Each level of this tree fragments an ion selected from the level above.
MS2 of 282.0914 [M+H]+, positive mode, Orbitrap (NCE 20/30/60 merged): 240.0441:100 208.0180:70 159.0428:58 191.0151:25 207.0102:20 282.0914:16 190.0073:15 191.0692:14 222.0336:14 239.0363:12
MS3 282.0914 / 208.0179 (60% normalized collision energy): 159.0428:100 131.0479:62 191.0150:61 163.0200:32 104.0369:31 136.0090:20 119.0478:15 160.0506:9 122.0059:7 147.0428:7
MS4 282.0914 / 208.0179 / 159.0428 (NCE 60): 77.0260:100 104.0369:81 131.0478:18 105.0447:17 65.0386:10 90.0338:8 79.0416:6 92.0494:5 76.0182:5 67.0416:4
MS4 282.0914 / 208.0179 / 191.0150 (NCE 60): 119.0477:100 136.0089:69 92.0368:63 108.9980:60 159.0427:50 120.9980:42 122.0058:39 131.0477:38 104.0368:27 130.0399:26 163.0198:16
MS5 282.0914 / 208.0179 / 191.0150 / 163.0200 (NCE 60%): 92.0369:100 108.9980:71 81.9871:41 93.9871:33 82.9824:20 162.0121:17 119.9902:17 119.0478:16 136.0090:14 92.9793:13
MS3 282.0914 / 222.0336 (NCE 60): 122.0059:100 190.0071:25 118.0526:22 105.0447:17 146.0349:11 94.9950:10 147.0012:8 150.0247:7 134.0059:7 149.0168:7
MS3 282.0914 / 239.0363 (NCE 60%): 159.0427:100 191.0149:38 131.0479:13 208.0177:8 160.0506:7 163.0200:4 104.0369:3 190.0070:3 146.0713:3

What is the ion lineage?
C12H16N3O3S+, minus C4H10O gives C8H6N3O2S+, minus HOS gives C8H5N3O+
C12H16N3O3S+, minus C4H10O gives C8H6N3O2S+, minus HO gives C8H5N3OS+, minus CO gives C7H5N3S+
C12H16N3O3S+, minus C3H8O gives C9H8N3O2S+
C12H16N3O3S+, minus C3H7 gives C9H9N3O3S+
Neutral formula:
C12H15N3O3S
What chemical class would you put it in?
Organoheterocyclic compounds > Benzimidazoles
Structure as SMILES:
CCC[S+]([O-])c1ccc2nc(NC(=O)OC)[nH]c2c1
Which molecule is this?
Ricobendazole
